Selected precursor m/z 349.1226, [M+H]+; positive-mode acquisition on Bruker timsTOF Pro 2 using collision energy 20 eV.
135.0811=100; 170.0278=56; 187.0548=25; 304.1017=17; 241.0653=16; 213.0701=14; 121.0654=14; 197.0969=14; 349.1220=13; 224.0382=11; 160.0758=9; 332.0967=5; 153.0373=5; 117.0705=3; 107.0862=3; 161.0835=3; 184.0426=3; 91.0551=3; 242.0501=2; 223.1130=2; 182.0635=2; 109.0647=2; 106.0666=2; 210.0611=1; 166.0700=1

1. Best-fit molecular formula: C17H20N2O4S
2. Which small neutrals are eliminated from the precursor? CH3NO (formamide (or NH3 + CO)) to 304.1017
3. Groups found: amide; sulfonamide; benzene ring
4. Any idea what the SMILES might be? Cc1cccc(OC(C)C(=O)NCc2cccc(S(N)(=O)=O)c2)c1
